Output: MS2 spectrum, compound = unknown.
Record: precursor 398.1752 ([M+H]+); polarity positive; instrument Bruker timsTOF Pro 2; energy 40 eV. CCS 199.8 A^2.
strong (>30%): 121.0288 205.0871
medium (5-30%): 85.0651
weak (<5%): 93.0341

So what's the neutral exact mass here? 397.1671. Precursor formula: C18H28N3O5S+. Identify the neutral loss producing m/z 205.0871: C6H15N3O2S. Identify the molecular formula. C18H27N3O5S. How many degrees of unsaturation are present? 7. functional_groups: amide, sulfonamide, benzene ring, piperazine. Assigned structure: CN(C)S(=O)(=O)N1CCN(C(=O)c2ccc(OCC3CCCO3)cc2)CC1.
